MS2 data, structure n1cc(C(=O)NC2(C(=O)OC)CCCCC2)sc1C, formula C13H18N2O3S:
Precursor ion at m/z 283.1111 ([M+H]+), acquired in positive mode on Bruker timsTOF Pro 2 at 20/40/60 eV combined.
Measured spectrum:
79.054,"26"[C6H7+] 81.070,"81"[C6H9+] 98.006,"266"[C4H4NS+] 100.022,"737"[C4H6NS+] 102.017,"40" 126.001,"280"[C5H4NOS+] 143.028,"36"[C5H7N2OS+] 149.084,"41"[C9H11NO+] 182.064,"40" 223.090,"1000"[C11H15N2OS+] 283.112,"795"[C13H19N2O3S+]
